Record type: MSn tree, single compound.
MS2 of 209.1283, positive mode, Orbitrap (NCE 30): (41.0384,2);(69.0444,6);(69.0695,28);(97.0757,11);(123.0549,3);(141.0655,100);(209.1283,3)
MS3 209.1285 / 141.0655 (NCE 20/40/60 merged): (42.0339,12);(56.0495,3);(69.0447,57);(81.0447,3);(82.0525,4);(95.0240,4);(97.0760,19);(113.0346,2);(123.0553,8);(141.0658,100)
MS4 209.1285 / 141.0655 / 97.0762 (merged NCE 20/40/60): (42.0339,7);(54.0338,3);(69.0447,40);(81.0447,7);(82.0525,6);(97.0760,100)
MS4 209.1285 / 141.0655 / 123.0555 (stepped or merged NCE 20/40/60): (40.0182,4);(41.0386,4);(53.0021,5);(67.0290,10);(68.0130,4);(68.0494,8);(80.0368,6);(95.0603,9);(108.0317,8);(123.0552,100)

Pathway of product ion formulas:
C11H17N2O2+, minus C5H8 gives C6H9N2O2+, minus CO2 gives C5H9N2+
C11H17N2O2+, minus C5H8 gives C6H9N2O2+, minus H2O gives C6H7N2O+
Precursor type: [M+H]+. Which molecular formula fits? C11H16N2O2. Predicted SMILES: CCc1c(C(=O)O)cnn1C1CCCC1.
